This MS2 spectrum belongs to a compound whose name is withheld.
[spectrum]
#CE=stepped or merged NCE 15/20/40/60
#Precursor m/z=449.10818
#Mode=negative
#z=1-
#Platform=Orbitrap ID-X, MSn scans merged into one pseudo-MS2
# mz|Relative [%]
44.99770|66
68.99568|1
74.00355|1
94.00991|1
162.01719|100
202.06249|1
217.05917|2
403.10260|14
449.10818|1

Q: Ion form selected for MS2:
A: [M+HCOO]-
Q: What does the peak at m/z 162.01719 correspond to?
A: C6H3F3NO-
Q: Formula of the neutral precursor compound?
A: C19H15F3N4O3
Q: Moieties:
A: amide; benzene ring; pyridine; pyrimidine; trifluoromethyl
Q: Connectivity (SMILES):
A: O=C(Cn1cnc2ccccc2c1=O)N1CC(Oc2ccnc(C(F)(F)F)c2)C1
